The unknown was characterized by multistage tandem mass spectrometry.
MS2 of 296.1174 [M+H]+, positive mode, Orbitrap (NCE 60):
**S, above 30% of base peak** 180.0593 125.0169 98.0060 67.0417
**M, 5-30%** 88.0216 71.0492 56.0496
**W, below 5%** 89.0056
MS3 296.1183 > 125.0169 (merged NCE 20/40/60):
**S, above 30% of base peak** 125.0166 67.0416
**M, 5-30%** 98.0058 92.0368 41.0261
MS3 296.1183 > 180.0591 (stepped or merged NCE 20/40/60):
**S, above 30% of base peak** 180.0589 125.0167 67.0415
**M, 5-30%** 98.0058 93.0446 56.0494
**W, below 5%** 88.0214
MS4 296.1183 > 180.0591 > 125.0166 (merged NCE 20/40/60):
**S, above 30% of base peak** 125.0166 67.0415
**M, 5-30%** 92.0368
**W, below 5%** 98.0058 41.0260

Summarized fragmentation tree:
C12H18N5O2S+ -(C7H13N3O2)-> C5H5N2S+
C12H18N5O2S+ -(C4H8N2O2)-> C8H10N3S+ -(C3H5N)-> C5H5N2S+
Proposed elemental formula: C12H17N5O2S. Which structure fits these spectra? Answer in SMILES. CCc1nsc(N2CC(OC)CC2c2nnc(C)o2)n1.
